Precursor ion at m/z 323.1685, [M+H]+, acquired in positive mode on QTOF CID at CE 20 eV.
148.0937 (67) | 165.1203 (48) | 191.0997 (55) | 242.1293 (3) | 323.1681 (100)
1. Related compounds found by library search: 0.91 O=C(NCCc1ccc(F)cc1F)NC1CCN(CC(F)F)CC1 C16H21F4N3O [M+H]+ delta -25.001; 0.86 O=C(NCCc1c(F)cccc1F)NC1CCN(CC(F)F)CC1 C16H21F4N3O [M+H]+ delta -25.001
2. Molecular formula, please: C16H20F2N4O
3. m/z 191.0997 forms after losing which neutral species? C8H8N2
4. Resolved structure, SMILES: N#Cc1cccc(CNC(=O)NC2CCN(CC(F)F)CC2)c1
